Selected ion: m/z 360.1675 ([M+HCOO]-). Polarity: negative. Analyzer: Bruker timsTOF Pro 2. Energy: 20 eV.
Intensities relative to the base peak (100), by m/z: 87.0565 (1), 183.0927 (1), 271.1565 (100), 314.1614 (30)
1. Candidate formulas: C12H26FNO7 (-0.1 ppm), C16H21N5O2 (-0.7 ppm), C16H29NOS2 (+0.8 ppm); 22 CHNOPSFCl formulas within 10 ppm
2. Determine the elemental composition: C16H21N5O2
3. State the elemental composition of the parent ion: C17H22N5O4-
4. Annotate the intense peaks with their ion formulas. 314.1614 C16H20N5O2-; 271.1565 C15H19N4O-
5. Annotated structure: Cc1c(C(C)NC(=O)C(C)NC(N)=O)cnn1-c1ccccc1
6. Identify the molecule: 2-(carbamoylamino)-N-[1-(5-methyl-1-phenyl-1H-pyrazol-4-yl)ethyl]propanamide
